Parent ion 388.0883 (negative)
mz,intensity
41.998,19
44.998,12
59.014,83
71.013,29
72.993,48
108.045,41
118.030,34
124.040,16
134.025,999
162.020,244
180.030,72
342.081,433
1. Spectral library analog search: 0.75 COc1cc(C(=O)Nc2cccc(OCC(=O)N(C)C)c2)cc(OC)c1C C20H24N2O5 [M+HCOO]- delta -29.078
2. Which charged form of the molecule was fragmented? [M+HCOO]-
3. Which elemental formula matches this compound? C14H17NO9
4. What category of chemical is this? Carbohydrates and carbohydrate conjugates
5. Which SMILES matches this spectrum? O=C1C(OC2OC(CO)C(O)C(O)C2O)Oc2ccccc2N1O
6. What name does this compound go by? DIBOA beta-D-glucoside
7. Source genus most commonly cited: Acanthus
8. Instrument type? Orbitrap ID-X
9. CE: NCE 15/20/60 merged
